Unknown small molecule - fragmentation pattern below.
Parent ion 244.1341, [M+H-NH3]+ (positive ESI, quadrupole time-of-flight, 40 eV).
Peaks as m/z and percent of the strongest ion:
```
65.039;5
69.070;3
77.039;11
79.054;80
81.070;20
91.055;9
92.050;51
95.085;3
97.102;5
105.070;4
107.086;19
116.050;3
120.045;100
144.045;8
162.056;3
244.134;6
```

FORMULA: C15H20N2O2
SMILES: C(N)(=O)c1ccccc1NC(=O)CCC1CCCC1
